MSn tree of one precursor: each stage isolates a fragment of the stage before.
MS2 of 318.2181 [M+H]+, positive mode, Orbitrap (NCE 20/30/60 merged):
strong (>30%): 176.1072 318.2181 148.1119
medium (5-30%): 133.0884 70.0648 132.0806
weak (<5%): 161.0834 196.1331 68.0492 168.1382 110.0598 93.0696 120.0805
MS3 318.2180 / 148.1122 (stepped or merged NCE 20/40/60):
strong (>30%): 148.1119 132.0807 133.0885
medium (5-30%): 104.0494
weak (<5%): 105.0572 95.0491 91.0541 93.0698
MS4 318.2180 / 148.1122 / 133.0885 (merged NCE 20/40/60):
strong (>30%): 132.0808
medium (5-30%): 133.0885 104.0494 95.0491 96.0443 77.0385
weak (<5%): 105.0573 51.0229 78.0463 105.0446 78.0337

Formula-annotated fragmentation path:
C18H28N3O2+, minus C8H14N2O2 gives C10H14N+, minus CH3 gives C9H11N+
Formula	C18H27N3O2
Smiles	CCc1nc(C(C)C)ccc1C(=O)N1CCCN(C(C)=O)CC1
